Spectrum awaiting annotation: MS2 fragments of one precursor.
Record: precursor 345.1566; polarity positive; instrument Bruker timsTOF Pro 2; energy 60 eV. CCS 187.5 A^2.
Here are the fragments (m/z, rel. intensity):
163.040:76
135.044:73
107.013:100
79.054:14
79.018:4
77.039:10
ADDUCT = [M+H]+
FORMULA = C17H20N4O4
SMILES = Cc1nc(CN2CCN(C(=O)c3ccc4c(c3)OCCO4)CC2)no1
